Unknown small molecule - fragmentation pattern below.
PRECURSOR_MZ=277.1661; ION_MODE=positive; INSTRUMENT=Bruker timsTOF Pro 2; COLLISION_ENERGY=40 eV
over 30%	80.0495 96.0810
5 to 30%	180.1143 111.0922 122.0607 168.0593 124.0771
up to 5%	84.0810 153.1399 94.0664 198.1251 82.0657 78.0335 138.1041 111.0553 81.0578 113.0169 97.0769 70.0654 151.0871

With [M+H]+ as the ion type, we get M = 277.1661 - 1.0073 = 276.1588.
Mass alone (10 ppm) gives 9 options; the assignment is C14H20N4O2, error +0.7 ppm, RDBE 7.
Fragment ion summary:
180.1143 C9H14N3O+, loss of C5H7NO
124.0771 C7H10NO+, loss of C7H11N3O
122.0607 C7H8NO+, loss of C7H13N3O
111.0922 C6H11N2+, loss of C8H10N2O2
96.0810 C6H10N+, loss of C8H11N3O2
84.0810 C5H10N+, loss of C9H11N3O2; tetrahydropyridinium (piperidine type)
80.0495 C5H6N+, loss of C9H15N3O2
Cleaved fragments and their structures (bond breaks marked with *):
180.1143 *N1CCCC(*)(Cc2nc(C)no2)C1
124.0771 *CN1CCCC(O)(C*)C1
80.0495 *Cc1cc[nH]c1
Hence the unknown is Cc1noc(CC2(O)CCCN(Cc3cc[nH]c3)C2)n1, corresponding to C14H20N4O2.
